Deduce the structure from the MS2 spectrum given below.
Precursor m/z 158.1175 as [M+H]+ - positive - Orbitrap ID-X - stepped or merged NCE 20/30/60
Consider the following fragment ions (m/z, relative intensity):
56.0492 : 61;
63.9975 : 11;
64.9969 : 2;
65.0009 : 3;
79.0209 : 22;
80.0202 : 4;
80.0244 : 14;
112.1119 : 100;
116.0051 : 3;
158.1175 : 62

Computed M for [M+H]+: 158.1175 - 1.0073 = 157.1102
Got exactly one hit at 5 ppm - C8H15NO2, -0.4 ppm error, RDBE 2.
Observed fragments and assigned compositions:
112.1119 C7H14N+, loss of formic acid (or H2O + CO) (CH2O2)
56.0492 C3H6N+, loss of C5H10O2
Bond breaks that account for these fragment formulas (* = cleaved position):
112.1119 *C1CC(C)(C)CCN1
We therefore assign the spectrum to C1(C(=O)O)CC(C)(C)CCN1, a compound of formula C8H15NO2.
